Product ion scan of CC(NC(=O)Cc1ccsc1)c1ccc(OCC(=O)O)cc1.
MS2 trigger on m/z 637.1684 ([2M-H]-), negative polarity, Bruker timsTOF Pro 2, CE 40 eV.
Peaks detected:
Large [>30%]: 119.0499 [C8H7O-] 260.0747 [C14H14NO2S-] 318.0800 [C16H16NO4S-]. Medium [5-30%]: 140.0175 [C6H6NOS-]. Small [<5%]: 133.0658 [C9H9O-].
